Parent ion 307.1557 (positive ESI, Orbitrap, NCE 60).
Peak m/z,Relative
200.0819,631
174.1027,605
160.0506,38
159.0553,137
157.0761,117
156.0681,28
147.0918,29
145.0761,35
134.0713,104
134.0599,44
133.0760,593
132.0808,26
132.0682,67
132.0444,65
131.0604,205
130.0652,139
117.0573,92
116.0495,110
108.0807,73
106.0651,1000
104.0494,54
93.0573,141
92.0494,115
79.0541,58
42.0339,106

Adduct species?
[M+H]+
What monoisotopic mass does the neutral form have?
306.1481
Proposed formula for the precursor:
C18H19N4O+
Identify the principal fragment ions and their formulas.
200.0819 C11H10N3O+, 174.1027 C10H12N3+, 157.0761 C10H9N2+, 133.0760 C8H9N2+, 131.0604 C8H7N2+, 106.0651 C7H8N+, 93.0573 C6H7N+, 92.0494 C6H6N+
Fragment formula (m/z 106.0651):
C7H8N+
Proposed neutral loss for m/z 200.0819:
C7H9N
Neutral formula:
C18H18N4O
What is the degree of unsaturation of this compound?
12
Detected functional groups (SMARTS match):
urea; benzene ring; pyrazole
Compound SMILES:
Cc1ccc(NC(=O)Nc2cc(C)nn2-c2ccccc2)cc1
Putative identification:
N-(4-methylphenyl)-N'-(3-methyl-1-phenyl-1H-pyrazol-5-yl)urea
